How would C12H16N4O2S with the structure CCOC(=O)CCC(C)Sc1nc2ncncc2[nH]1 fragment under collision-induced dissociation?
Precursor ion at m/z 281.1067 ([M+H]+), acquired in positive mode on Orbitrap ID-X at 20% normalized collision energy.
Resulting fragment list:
101.0596|0.329 C5H9O2+, 129.0909|1.000 C7H13O2+, 153.0229|0.145 C5H5N4S+, 181.0543|0.269 C7H9N4S+, 281.1069|0.054 C12H17N4O2S+
